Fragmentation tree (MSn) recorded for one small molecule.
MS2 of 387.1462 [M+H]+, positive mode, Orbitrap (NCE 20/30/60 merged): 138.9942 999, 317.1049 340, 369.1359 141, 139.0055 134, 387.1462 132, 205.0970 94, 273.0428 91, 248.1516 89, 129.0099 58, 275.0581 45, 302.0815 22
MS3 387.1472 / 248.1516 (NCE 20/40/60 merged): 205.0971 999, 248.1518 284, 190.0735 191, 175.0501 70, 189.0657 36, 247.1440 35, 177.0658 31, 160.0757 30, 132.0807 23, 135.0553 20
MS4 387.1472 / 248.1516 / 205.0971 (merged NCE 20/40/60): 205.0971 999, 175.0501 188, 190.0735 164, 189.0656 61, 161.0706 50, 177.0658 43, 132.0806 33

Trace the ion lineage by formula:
C21H24ClN2O3+, minus C7H4ClO gives C14H20N2O2+, minus C3H7 gives C11H13N2O2+
Q: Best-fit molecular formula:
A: C21H23ClN2O3
Q: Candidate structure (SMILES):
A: CCCN1C(=O)C(C)(C)COc2ccc(NC(=O)c3ccc(Cl)cc3)cc21
